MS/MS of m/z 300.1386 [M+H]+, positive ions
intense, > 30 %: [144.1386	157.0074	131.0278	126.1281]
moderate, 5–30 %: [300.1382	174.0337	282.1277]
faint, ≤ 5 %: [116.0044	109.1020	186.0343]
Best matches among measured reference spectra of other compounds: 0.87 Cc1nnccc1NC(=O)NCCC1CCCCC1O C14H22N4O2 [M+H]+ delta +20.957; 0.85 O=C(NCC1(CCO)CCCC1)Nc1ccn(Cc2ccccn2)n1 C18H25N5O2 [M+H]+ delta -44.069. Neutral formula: C13H21N3O3S. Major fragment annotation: 282.1277 C13H20N3O2S+; 157.0074 C5H5N2O2S+; 144.1386 C8H18NO+; 131.0278 C4H7N2OS+; 126.1281 C8H16N+. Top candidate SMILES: COc1cnc(NC(=O)NCC(O)C2CCCCC2)s1. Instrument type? Bruker timsTOF Pro 2. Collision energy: 20 eV.
